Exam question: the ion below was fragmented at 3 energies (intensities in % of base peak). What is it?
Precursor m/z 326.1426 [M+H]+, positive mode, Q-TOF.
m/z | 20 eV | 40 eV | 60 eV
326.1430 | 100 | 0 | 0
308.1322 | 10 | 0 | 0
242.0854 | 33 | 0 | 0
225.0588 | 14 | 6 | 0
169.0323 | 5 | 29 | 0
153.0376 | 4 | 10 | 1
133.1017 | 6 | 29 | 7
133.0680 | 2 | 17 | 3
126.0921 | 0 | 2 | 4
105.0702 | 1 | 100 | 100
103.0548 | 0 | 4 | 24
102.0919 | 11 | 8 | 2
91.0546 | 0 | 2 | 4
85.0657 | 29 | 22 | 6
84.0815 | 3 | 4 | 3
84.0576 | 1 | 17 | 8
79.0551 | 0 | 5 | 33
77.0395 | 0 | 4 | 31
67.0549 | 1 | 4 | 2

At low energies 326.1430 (C16H24NO4S+) dominates the spectrum; 105.0702 (C8H9+) does so at high energies.
Question: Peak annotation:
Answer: 308.1322 C16H22NO3S+, 242.0854 C11H16NO3S+, 225.0588 C11H13O3S+, 169.0323 C8H9O2S+, 153.0376 C8H9OS+, 105.0702 C8H9+, 103.0548 C8H7+, 102.0919 C5H12NO+
Question: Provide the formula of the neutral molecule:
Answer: C16H23NO4S
Question: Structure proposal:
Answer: Cc1ccc(S(=O)(=O)C(C)C(=O)NCC2CCCO2)cc1C
